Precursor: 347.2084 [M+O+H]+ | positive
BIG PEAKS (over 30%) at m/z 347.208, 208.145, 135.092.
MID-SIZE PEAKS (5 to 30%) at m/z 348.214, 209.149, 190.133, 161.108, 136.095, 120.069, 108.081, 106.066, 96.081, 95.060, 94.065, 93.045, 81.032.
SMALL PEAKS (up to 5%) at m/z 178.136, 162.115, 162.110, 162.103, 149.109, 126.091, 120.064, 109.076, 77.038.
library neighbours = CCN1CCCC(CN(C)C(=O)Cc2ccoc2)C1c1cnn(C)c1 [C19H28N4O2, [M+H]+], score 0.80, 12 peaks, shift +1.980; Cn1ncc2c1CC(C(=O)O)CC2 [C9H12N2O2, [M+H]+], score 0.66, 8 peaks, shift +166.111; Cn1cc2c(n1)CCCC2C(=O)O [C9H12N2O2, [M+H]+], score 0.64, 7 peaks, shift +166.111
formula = C18H26N4O2
fragments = 208.145 C11H18N3O+, 190.133 C11H16N3+, 135.092 C8H11N2+, 108.081 C7H10N+, 95.060 C5H7N2+
groups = amide, tertiary amine, piperidine, furan, pyrazole
name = 2-(furan-3-yl)-N-methyl-N-{[(2R,3S)-1-methyl-2-(1-methyl-1H-pyrazol-4-yl)piperidin-3-yl]methyl}acetamide
smiles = o1ccc(CC(=O)N(C)CC2CCCN(C)C2c2cnn(C)c2)c1
instrument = Bruker timsTOF Pro 2
collision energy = 20/40/60 eV combined
ccs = 175.9
